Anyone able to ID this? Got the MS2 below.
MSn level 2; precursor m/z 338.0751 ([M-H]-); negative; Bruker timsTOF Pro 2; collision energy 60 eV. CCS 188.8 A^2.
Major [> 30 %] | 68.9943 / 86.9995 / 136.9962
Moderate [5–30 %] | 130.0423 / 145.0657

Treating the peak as [M-H]- leaves a neutral of 338.0751 + 1.0073 = 339.0824 Da.
Taking C15H12F3N3O3 from the 89 candidates at 10 ppm (-2.1 ppm error, RDBE 10).
Fragment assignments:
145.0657 C10H9O-, loss of C5H2F3N3O2
136.9962 C3F3N2O-, loss of C12H11NO2
130.0423 C4H5FN3O-, loss of C11H6F2O2
68.9943 CF3-, loss of C14H11N3O3
Putative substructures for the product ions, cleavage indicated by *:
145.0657 *c1coc2ccc(CC)cc12
136.9962 *c1noc(C(F)(F)F)n1
68.9943 *C(F)(F)F
Note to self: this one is CCc1ccc2occ(C(=O)NCc3noc(C(F)(F)F)n3)c2c1, C15H12F3N3O3.
